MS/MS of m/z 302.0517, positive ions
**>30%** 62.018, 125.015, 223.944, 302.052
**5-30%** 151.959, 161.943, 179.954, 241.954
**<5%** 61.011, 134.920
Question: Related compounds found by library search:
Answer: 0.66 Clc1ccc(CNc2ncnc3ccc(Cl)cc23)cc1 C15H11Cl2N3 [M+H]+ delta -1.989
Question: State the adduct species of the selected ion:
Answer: [M+H]+
Question: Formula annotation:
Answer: C15H12ClN3S
Question: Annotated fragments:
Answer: 125.015 C7H6Cl+
Question: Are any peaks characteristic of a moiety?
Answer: 125.015 = chlorobenzyl
Question: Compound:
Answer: 3-chlorobenzyl1-phenyl-1H-1,2,4-triazol-3-ylsulfide
Question: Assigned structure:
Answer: Clc1cccc(CSc2ncn(-c3ccccc3)n2)c1
Question: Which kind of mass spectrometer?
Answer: Orbitrap ID-X
Question: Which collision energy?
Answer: NCE 20%
